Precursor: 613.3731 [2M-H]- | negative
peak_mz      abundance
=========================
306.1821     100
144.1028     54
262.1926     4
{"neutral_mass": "307.1896", "formula": "C16H25N3O3", "fragments": "306.1821 C16H24N3O3-, 262.1926 C15H24N3O-, 144.1028 C7H14NO2-", "rdbe": "6", "smiles": "CC(C)(C)CN(CC(=O)O)C(=O)Cc1cnn2c1CCCC2", "instrument": "Bruker timsTOF Pro 2", "collision_energy": "stepped 20/40/60 eV", "ccs": "243.0"}
